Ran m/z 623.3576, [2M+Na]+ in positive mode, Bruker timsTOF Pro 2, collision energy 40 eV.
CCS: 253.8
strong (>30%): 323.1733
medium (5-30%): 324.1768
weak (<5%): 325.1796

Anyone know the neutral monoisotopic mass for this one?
300.1838
So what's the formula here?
C18H24N2O2
Main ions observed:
323.1733 C18H24N2NaO2+
